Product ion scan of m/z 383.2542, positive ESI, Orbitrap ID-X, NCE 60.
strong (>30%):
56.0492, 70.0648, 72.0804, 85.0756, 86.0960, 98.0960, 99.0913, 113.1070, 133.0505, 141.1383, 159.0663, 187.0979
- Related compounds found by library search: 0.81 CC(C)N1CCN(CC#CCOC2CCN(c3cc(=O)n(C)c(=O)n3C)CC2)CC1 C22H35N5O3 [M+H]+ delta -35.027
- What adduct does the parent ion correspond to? [M+H]+
- MolecularFormula: C21H30N6O
- Write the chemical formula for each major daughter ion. 141.1383 C8H17N2+; 133.0505 C6H5N4+; 70.0648 C4H8N+
- Structure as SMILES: CC(C)N1CCN(CC#CCOC2CCN(c3nccnc3C#N)CC2)CC1
